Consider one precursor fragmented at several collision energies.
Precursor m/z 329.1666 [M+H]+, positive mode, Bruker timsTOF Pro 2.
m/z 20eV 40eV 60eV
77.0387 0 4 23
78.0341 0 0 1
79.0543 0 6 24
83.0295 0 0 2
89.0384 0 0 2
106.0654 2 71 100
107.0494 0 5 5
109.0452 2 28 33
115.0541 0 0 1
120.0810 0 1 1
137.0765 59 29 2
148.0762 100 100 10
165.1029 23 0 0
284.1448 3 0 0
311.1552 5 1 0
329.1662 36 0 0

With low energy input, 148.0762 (C9H10NO+) is the prominent product ion; with high energy input, 106.0654 (C7H8N+) is.
Which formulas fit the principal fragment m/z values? 148.0762 C9H10NO+, 137.0765 C9H10F+, 109.0452 C7H6F+, 106.0654 C7H8N+, 79.0543 C6H7+, 77.0387 C6H5+
Elemental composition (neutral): C19H21FN2O2
Which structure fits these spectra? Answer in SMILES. CC(=O)Nc1cccc(CNC(=O)C(C)(C)c2ccccc2F)c1
